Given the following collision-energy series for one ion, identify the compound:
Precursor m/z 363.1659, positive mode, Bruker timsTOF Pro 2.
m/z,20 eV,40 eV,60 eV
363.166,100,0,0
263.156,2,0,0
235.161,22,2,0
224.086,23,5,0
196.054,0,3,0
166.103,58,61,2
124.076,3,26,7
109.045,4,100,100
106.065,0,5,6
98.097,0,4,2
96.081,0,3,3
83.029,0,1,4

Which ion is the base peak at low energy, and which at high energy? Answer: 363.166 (C18H24FN4OS+) and 109.045 (C7H6F+), respectively.
Adduct:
[M+H]+
Interpreted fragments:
235.161 C14H20FN2+, 224.086 C10H14N3OS+, 166.103 C10H13FN+, 124.076 C7H10NO+, 109.045 C7H6F+
MolecularFormula:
C18H23FN4OS
What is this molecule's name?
1-(2-{[(4-fluorophenyl)methyl](methyl)amino}ethyl)-N-(1,3-thiazol-2-yl)pyrrolidine-2-carboxamide
Give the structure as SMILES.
CN(CCN1CCCC1C(=O)Nc1nccs1)Cc1ccc(F)cc1
